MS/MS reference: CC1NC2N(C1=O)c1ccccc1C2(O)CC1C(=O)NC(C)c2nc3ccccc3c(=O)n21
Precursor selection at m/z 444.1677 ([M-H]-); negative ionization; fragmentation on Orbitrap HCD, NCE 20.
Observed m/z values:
>30%: 242.0928 [C13H12N3O2-]; 444.1660 [C24H22N5O4-] | <5%: 188.0826 [C10H10N3O-]; 201.0664 [C11H9N2O2-]; 214.0620 [C11H8N3O2-]
